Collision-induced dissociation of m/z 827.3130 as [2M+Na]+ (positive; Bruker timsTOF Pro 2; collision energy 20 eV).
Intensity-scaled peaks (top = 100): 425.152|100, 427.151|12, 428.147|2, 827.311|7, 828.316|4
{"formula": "C21H26N2O4S"}
